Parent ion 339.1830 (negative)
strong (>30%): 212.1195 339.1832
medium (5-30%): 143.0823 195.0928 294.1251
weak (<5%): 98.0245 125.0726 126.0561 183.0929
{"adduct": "[M-H]-", "formula": "C19H24N4O2", "precursor_ion": "C19H23N4O2-", "neutral_losses": "C2H7N (dimethylamine or ethylamine) to 294.1251", "smiles": "CCNC(=O)CCC(=O)N1CCCC1c1nc(-c2ccccc2)c[nH]1", "name": "N-ethyl-4-oxo-4-[2-(4-phenyl-1H-imidazol-2-yl)pyrrolidin-1-yl]butanamide", "instrument": "Bruker timsTOF Pro 2", "collision_energy": "20 eV", "ccs": "184.3"}
